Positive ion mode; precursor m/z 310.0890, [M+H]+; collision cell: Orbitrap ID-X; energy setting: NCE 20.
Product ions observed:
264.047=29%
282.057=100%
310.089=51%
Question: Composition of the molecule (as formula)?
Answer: C15H13F2NO4
Question: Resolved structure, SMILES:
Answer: CCOC(=O)c1cn2c3c(c(F)c(F)cc3c1=O)OCC2C
